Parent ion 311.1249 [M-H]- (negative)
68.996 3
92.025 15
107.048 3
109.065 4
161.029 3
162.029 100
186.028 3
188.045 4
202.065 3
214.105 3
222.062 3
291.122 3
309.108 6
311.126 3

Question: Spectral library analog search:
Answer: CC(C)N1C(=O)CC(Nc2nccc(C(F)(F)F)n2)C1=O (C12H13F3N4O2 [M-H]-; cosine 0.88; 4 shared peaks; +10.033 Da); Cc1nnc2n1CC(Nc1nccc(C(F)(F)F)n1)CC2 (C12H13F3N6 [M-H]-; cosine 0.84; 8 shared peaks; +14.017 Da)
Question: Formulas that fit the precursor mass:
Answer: C11H21FN2O7 (-3.5 ppm), C13H15F3N6 (+3.7 ppm), C14H20F4O3 (-8.6 ppm); 41 CHNOPSFCl formulas within 10 ppm
Question: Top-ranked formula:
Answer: C13H15F3N6
Question: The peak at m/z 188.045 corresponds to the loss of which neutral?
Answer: C6H9N3
Question: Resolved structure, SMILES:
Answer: CCc1nnc2n1CC(Nc1nccc(C(F)(F)F)n1)CC2
Question: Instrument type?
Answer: Bruker timsTOF Pro 2
Question: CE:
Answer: 40 eV
Question: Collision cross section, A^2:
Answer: 184.3
